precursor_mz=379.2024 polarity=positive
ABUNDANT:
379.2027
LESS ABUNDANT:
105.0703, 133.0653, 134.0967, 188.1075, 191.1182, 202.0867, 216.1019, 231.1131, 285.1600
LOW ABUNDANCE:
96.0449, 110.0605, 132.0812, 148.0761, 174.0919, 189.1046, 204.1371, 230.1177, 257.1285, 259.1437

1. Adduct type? [M+H]+
2. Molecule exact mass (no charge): 378.1943
3. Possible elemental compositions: C18H29F3N2OS (-0.4 ppm), C23H26N2O3 (+2.1 ppm), C15H30N4O5S (+3.8 ppm), C20H30N2O3S (-6.8 ppm), C28H26O (-8.6 ppm); 62 CHNOPSFCl formulas within 10 ppm
4. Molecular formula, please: C23H26N2O3
5. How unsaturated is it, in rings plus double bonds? 12
6. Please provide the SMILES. Cc1cccc(C)c1N1C(=O)CC(N2CCC(c3ccc(O)cc3)CC2)C1=O
7. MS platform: Bruker timsTOF Pro 2
8. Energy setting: 20/40/60 eV combined
9. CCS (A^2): 200.9
